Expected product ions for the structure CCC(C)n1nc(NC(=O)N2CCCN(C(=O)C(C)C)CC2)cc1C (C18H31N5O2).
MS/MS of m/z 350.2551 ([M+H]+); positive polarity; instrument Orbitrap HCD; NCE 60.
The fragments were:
MZ;I(rel)
57.070;7
58.065;6
96.055;3
99.091;4
101.107;19
124.050;100
127.086;8
128.107;4
